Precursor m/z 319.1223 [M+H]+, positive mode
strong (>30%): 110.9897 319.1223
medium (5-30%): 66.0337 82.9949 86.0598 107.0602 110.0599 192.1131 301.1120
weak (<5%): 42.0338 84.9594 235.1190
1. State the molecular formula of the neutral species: C15H18N4O2S
2. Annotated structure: Cc1cc(N2CCOCC2)nc(CNC(=O)c2cccs2)n1
3. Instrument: Orbitrap ID-X, MSn scans merged into one pseudo-MS2
4. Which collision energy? stepped or merged NCE 20/40/45/60
